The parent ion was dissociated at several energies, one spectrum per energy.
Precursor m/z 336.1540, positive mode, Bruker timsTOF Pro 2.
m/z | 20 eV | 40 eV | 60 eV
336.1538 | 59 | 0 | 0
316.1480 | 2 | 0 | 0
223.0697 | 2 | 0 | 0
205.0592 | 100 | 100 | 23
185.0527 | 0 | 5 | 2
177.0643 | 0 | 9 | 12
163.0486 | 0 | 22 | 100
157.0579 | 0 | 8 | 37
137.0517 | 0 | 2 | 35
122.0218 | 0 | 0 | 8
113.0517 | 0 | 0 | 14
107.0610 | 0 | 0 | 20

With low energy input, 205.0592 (C8H8F3N2O+) is the prominent product ion; with high energy input, 163.0486 (C6H6F3N2+) is.
ADDUCT	[M+H]+
FORMULA	C14H20F3N3O3
SMILES	CC(C)CC(NC(=O)CC(c1nccn1C)C(F)(F)F)C(=O)O
